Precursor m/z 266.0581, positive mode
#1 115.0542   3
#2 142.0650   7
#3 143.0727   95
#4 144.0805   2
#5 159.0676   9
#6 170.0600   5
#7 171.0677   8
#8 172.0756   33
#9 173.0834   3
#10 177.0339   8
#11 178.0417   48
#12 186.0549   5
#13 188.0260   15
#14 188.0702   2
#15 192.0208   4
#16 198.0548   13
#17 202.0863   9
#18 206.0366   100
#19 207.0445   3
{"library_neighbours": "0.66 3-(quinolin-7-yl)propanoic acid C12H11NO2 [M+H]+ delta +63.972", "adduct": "[M+H]+", "candidate_formulas": "C5H14Cl2FN5O2 (-0.1 ppm), C13H12ClNO3 (+1.0 ppm), C12H12NO4P (+1.6 ppm); 19 CHNOPSFCl formulas within 5 ppm", "formula": "C13H12ClNO3", "precursor_ion": "C13H13ClNO3+", "fragments": "206.0366 C11H9ClNO+; 188.0260 C11H7ClN+; 178.0417 C10H9ClN+; 172.0756 C11H10NO+; 143.0727 C10H9N+", "smiles": "COC(=O)C(O)c1c(C)nc2ccccc2c1Cl", "instrument": "Orbitrap ID-X", "collision_energy": "NCE 60"}
